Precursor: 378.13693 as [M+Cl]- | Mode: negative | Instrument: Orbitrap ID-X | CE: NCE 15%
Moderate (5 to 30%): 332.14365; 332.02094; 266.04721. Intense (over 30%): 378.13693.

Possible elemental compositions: C13H27ClFN3O4 (+0.3 ppm), C14H25N5O3S (-0.8 ppm), C14H31ClNO4P (-1.1 ppm), C14H28ClF2N3S (+4.3 ppm); 21 CHNOPSFCl formulas within 5 ppm. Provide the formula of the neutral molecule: C14H25N5O3S. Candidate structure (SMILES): Cc1c(C(C)NC(=O)NC2CCN(S(C)(=O)=O)CC2)cnn1C.
